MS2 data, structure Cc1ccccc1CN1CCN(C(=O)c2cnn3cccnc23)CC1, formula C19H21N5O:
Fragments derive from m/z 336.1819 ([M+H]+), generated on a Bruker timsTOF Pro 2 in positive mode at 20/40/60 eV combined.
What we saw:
146.0356 100 C7H4N3O+
105.0704 29 C8H9+
336.1827 25 C19H22N5O+
118.0407 10 C6H4N3+
113.0715 6 C5H9N2O+
77.0392 3 C6H5+
91.0295 3 C5H3N2+
79.0548 3 C6H7+
230.1042 3 C11H12N5O+
103.0548 2 C8H7+
